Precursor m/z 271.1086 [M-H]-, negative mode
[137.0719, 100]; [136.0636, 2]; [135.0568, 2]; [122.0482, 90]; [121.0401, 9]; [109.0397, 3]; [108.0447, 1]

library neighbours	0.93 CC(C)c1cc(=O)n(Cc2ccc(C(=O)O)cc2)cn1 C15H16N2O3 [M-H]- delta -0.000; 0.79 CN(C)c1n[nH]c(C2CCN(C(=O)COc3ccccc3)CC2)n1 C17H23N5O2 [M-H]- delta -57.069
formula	C15H16N2O3
smiles	Cc1c(CC)ncn(Cc2cccc(C(=O)O)c2)c1=O
instrument	Bruker timsTOF Pro 2
collision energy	60 eV
ccs	186.1
